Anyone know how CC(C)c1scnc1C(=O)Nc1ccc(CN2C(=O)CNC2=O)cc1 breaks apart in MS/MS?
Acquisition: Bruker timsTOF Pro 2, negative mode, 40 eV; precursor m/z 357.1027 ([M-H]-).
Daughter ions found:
272.0868=8[C14H14N3OS-] 245.0724=4
230.0677=5 230.0568=29[C11H8N3O3-]
164.0173=14 126.0382=81[C6H8NS-]
99.0202=100[C3H3N2O2-] 92.0505=29[C6H6N-]
